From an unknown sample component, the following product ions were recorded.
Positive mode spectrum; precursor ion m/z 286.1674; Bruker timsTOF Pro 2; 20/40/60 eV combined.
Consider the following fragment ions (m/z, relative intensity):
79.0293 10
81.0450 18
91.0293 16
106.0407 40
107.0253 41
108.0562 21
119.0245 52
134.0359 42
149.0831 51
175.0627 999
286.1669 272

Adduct [M+H]+ -> M = 286.1674 - 1.0073 = 285.1601 Da
My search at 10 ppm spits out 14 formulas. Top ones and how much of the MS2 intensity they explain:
C13H24N3O2P -1.7 ppm, 93%
C7H21ClFN9 +3.1 ppm, 88%
C15H19N5O +4.1 ppm, 100%
C10H19F4N5 +8.6 ppm, 85%
C14H23NO5 +8.8 ppm, 86%
Most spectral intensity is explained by C15H19N5O; it sits at +4.1 ppm with RDBE 9.
Can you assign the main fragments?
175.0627 C8H7N4O+, loss of C7H13N
149.0831 C7H9N4+, loss of C8H11NO
We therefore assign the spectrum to C(=O)(NCC1(C2CC2)CC1)Nc1ccc2nc(C)nn2c1, a compound of formula C15H19N5O.
